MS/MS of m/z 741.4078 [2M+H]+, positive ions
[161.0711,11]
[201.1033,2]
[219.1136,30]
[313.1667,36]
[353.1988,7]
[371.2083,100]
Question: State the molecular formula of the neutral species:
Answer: C20H26N4O3
Question: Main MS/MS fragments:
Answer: 371.2083 C20H27N4O3+; 313.1667 C17H21N4O2+; 219.1136 C12H15N2O2+
Question: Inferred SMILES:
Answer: Cc1cc(C2CCCN2C(=O)c2ccc(N3CC(C)OC(C)C3)nc2)on1
Question: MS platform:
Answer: Bruker timsTOF Pro 2
Question: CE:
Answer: 60 eV
Question: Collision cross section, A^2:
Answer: 271.3
